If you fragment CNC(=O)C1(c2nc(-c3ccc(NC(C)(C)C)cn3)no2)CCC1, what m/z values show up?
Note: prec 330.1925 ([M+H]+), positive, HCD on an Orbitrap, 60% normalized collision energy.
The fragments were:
<peakList>
<ion mz="55.054" intensity="6" label="C4H7+"/>
<ion mz="58.028" intensity="40" label="C2H4NO+"/>
<ion mz="58.065" intensity="6" label="C3H8N+"/>
<ion mz="84.080" intensity="14" label="C5H10N+"/>
<ion mz="93.044" intensity="7" label="C5H5N2+"/>
<ion mz="111.055" intensity="57"/>
<ion mz="112.075" intensity="19" label="C6H10NO+"/>
<ion mz="135.066" intensity="100" label="C6H7N4+"/>
<ion mz="191.129" intensity="21" label="C10H15N4+"/>
</peakList>
